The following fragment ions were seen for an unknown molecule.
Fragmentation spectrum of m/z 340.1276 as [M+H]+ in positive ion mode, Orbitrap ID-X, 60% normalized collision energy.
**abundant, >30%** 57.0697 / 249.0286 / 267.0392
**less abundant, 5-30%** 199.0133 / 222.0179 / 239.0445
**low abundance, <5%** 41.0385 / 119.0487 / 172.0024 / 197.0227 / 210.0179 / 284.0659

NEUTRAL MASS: 339.1217
PRECURSOR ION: C16H20F2N3OS+
FRAGMENTS: 249.0286 C12H7F2N2S+, 222.0179 C11H6F2NS+, 57.0697 C4H9+
DIAGNOSTIC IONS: 57.0697 = butyl cation
FORMULA: C16H19F2N3OS
RDBE: 8
GROUPS: amide, aniline nitrogen, benzene ring, pyrrolidine, thiazole, aryl fluoride
SMILES: CC(C)(C)NC(=O)C1CCN(c2nc3c(F)cc(F)cc3s2)C1
NAME: N-tert-butyl-1-(4,6-difluoro-1,3-benzothiazol-2-yl)pyrrolidine-3-carboxamide
